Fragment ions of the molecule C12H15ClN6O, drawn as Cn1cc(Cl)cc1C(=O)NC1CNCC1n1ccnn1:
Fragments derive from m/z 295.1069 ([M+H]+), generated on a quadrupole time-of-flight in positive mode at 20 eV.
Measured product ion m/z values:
mz|rel. int.
68.049|317
70.038|25
83.060|189
109.077|99
111.057|23
116.025|37
118.025|67
125.095|27
137.083|462
138.078|29
142.005|937
161.026|28
180.088|35
226.075|53
295.107|1000
